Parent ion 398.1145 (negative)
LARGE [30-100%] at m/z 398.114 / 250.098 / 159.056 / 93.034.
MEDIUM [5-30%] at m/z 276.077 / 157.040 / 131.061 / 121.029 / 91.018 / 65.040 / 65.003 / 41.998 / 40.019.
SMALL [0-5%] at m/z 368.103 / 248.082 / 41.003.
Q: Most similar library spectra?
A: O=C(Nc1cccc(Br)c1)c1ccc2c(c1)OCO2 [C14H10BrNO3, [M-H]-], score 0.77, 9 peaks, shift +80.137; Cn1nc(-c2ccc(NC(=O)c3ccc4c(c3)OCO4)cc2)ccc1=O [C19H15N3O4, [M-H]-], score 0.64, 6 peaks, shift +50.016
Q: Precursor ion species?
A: [M-H]-
Q: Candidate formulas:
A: C23H17N3O4 (-0.3 ppm), C13H23F2N5O3S2 (+1.9 ppm), C18H17F4N3O3 (+2.9 ppm), C12H19F2N5O8 (+4.0 ppm); 79 CHNOPSFCl formulas within 5 ppm
Q: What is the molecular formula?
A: C23H17N3O4
Q: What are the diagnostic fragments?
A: 41.998 = cyanate
Q: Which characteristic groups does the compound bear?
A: amide; benzene ring; pyrimidine
Q: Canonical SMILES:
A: Cc1nc2ccccc2c(=O)n1-c1cccc(NC(=O)c2ccc3c(c2)OCO3)c1
Q: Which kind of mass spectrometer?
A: Orbitrap ID-X, MSn scans merged into one pseudo-MS2
Q: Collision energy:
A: stepped or merged NCE 20/40/60
